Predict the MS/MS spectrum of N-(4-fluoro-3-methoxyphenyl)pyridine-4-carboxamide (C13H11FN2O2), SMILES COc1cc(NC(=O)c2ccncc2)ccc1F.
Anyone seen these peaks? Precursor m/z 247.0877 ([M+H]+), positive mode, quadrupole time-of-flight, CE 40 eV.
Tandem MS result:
MZ: 78.034, 79.042, 80.050, 93.058, 96.045, 106.029, 118.053, 141.058, 148.056, 149.064, 164.051, 175.067, 176.075, 177.059, 203.061, 204.070
RelativeIntensity: 12, 100, 13, 22, 14, 6, 8, 8, 10, 9, 15, 6, 8, 12, 10, 32
